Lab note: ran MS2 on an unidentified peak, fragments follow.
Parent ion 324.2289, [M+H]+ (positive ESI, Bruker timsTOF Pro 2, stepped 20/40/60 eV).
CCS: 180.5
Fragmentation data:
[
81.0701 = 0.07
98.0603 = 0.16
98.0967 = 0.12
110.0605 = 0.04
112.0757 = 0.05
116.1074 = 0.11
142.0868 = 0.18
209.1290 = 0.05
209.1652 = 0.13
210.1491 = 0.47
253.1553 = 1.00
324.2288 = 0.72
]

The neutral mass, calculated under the [M+H]+ assumption, is 324.2289 - 1.0073 = 323.2216 Da.
Filtering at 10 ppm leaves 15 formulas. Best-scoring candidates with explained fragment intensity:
C17H29N3O3 +2.3 ppm, 100%
C11H30N7O2P +5.5 ppm, 96%
C10H26FN9O2 +7.0 ppm, 98%
Parsimony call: C17H29N3O3 (+2.3 ppm, RDBE 5) beats C10H26FN9O2, which covers the fragments equally but needs more heteroatom kinds.
The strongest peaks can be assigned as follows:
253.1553 C13H21N2O3+, loss of pyrrolidine (C4H9N)
210.1491 C12H20NO2+, loss of C5H10N2O
209.1652 C12H21N2O+, loss of C5H9NO2
142.0868 C7H12NO2+, loss of C10H18N2O
116.1074 C6H14NO+, loss of C11H16N2O2
98.0967 C6H12N+, loss of C11H18N2O3
98.0603 C5H8NO+, loss of C12H22N2O2
Fragments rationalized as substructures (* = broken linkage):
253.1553 *C(=O)N1CCC(C(=O)N2CC(O)C(CC)C2)CC1
210.1491 *CCC(CC*)C(=O)N1CC(O)C(CC)C1
209.1652 *C1CN(C(=O)C2CCN(*)CC2)CC1CC
142.0868 *C(=O)N1CC(O)C(CC)C1
Annotated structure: 4-ethyl-1-[1-(pyrrolidine-1-carbonyl)piperidine-4-carbonyl]pyrrolidin-3-ol (C17H29N3O3), CCC1CN(C(=O)C2CCN(C(=O)N3CCCC3)CC2)CC1O
